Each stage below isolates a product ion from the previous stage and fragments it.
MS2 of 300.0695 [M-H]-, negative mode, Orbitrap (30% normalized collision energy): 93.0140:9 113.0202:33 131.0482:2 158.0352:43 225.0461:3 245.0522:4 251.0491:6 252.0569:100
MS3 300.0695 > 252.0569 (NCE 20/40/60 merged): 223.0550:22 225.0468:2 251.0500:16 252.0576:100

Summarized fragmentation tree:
C14H8F2N5O- -(FHN2)-> C14H7FN3O-
Molecular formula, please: C14H9F2N5O. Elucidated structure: n1ncn(-c2ccc(NC(=O)c3ccc(F)cc3F)cc2)n1. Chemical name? 2,4-difluoro-N-[4-(1H-tetrazol-1-yl)phenyl]benzamide.
